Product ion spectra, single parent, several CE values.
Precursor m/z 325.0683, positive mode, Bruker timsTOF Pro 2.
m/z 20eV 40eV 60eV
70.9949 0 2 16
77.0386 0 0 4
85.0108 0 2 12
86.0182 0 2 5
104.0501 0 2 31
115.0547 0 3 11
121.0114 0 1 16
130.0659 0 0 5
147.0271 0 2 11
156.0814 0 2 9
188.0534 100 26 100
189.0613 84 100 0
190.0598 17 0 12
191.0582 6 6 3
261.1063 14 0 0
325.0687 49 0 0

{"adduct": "[M+H]+", "fragments": "189.0613 C11H11NS+; 188.0534 C11H10NS+", "formula": "C14H16N2O3S2", "smiles": "c1ccccc1-c1nc(C)c(CS(=O)(=O)C(C)C(N)=O)s1"}
